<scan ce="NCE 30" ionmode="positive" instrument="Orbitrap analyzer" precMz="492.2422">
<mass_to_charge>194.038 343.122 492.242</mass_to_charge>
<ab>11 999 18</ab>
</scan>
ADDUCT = [M+H]+
FORMULA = C27H33N5O2S
FRAGMENTS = 343.122 C17H19N4O2S+
SMILES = COc1ccccc1N1CCN(c2cc(SCC(=O)NC(C)CCc3ccccc3)ncn2)CC1
NAME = 2-({6-[4-(2-METHOXYPHENYL)PIPERAZIN-1-YL]PYRIMIDIN-4-YL}SULFANYL)-N-(4-PHENYLBUTAN-2-YL)ACETAMIDE
